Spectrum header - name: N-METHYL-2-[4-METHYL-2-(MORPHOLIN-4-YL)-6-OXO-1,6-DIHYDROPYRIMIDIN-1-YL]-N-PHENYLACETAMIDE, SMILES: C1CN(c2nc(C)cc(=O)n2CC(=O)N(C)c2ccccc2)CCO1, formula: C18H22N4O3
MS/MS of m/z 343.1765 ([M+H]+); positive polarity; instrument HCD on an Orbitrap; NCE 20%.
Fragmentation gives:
148.0755:2 178.0979:2 196.1081:5 208.1084:5 236.1031:35 343.1763:100
